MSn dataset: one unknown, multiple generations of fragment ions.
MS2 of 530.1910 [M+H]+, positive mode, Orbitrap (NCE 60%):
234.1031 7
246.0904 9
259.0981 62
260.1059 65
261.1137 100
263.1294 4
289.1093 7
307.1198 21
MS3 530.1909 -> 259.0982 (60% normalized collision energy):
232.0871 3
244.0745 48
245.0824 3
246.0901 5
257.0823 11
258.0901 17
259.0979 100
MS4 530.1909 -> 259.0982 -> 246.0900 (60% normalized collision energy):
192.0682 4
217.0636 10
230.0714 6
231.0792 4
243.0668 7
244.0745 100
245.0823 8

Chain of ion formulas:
C28H23F3N7O+ -(C12H12F3N3O)-> C16H11N4+ -(CH)-> C15H10N4+
Question: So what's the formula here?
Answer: C28H22F3N7O
Question: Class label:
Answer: Anilides
Question: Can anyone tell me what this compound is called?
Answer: Nilotinib
Question: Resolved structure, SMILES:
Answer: Cc1cn(-c2cc(NC(=O)c3ccc(C)c(Nc4nccc(-c5cccnc5)n4)c3)cc(C(F)(F)F)c2)cn1
